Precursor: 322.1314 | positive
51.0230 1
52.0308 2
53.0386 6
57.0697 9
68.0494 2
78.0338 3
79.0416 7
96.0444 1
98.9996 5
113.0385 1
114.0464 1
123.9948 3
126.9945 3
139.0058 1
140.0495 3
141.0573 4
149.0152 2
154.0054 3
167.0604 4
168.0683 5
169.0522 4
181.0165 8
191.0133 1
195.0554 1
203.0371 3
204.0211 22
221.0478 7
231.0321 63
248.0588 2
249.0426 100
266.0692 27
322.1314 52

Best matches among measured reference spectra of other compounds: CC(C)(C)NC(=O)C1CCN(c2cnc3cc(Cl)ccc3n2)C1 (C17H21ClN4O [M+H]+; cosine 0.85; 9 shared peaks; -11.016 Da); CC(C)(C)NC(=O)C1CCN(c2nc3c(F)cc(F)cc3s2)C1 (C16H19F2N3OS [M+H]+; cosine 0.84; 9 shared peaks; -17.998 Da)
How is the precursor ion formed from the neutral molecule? [M+H]+
So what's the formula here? C16H20ClN3O2
Can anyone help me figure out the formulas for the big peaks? 266.0692 C12H13ClN3O2+, 249.0426 C12H10ClN2O2+, 231.0321 C12H8ClN2O+, 204.0211 C11H7ClNO+, 57.0697 C4H9+
Notable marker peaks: 57.0697 = butyl cation
How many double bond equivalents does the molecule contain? 8
In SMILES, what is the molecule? C(=O)(NC(C)(C)C)C1CCN(c2nc3ccc(Cl)cc3o2)C1
Instrument: Orbitrap ID-X, MSn scans merged into one pseudo-MS2
Which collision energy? merged NCE 20/40/45/60
